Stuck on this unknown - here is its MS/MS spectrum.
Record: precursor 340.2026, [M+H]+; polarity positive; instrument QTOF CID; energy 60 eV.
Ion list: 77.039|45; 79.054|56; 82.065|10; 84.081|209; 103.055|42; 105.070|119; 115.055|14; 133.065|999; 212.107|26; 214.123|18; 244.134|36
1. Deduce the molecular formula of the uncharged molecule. C20H25N3O2
2. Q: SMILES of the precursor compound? Cc1cc(C)n(CC2CCCN2C(=O)Cc2ccc3c(c2)CCO3)n1
